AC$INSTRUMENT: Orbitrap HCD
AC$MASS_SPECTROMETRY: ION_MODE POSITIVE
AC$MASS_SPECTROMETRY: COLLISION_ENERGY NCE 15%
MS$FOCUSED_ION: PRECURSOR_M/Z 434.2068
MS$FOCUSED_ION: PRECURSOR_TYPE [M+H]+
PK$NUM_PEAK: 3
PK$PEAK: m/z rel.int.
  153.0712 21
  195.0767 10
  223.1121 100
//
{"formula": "C25H27N3O4", "rdbe": "14", "smiles": "C1(C(=O)NCc2ccc(-c3ccc4c(c3)CC(C)O4)cc2)CCC2(CC1)NC(=O)NC2=O"}
